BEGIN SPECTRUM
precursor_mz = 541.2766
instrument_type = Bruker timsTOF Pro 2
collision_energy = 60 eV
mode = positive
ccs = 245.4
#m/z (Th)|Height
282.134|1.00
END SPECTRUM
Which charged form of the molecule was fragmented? [2M+Na]+
Which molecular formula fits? C13H17N5O
